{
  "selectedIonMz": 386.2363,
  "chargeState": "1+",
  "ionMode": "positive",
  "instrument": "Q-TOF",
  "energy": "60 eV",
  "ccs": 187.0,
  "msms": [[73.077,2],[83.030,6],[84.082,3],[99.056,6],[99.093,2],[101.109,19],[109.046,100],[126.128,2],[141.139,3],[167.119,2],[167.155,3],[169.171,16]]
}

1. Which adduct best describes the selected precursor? [M+H]+
2. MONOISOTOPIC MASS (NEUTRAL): 385.2278
3. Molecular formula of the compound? C21H28FN5O
4. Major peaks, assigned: 169.171 C10H21N2+, 167.155 C10H19N2+, 109.046 C7H6F+, 101.109 C5H13N2+, 99.056 C4H7N2O+, 84.082 C5H10N+
5. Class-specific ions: 109.046 = fluorobenzyl
6. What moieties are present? tertiary amine, urea, benzene ring, pyrazole, aryl fluoride
7. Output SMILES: O=C(Nc1ccnn1Cc1ccc(F)cc1)N1CCCN(C2CCCC2)CC1
